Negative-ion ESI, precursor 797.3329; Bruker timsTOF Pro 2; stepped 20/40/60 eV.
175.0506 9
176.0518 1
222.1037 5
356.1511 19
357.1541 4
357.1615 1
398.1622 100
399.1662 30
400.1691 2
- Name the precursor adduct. [2M-H]-
- Neutral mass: 399.1695
- Molecular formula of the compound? C23H21N5O2
- Major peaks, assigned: 398.1622 C23H20N5O2-, 356.1511 C21H18N5O-, 175.0506 C9H7N2O2-
- Elucidated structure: CCn1ncc2c(C(=O)Nc3cccc(NC(C)=O)c3)cc(-c3ccccc3)nc21
